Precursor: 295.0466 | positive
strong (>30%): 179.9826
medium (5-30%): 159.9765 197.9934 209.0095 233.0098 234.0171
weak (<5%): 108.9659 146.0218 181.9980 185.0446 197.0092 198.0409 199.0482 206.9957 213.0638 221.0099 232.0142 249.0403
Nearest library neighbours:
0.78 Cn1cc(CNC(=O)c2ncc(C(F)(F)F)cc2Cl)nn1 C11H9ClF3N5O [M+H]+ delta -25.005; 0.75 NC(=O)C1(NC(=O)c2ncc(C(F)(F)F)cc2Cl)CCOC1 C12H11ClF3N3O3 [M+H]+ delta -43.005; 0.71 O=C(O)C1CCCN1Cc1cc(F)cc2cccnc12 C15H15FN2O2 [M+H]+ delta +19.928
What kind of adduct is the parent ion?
[M+H]+
Possible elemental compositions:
C11H10ClF3N2O2 (+3.5 ppm), C15H7FN4S (+6.0 ppm), C8H14ClF3N2O2S (-7.9 ppm); 62 CHNOPSFCl formulas within 10 ppm
Formula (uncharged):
C11H10ClF3N2O2
Propose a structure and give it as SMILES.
O=C(O)C1CCCN1c1ncc(C(F)(F)F)cc1Cl
Instrument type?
Bruker timsTOF Pro 2
Which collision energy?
60 eV
